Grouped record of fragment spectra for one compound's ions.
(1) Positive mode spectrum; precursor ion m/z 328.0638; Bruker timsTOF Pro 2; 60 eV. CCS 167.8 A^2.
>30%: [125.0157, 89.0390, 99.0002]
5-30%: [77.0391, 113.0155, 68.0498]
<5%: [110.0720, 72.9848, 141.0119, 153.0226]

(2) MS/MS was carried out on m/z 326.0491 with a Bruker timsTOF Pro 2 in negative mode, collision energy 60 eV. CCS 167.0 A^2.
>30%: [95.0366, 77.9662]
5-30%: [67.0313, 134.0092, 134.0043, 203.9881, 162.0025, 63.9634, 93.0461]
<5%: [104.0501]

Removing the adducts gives 327.0565 from 328.0638 as [M+H]+, 327.0564 from 326.0491 as [M-H]-.
{"formula": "C12H14ClN5O2S", "fragments": "from the [M-H]- precursor, 162.0025 C8H4NOS-; 95.0366 C3H3N4-; 77.9662 NO2S-; 63.9634 O2S-", "smiles": "c1(S(=O)(=O)N2CCC(c3nn[nH]n3)C2)ccc(C)cc1Cl"}
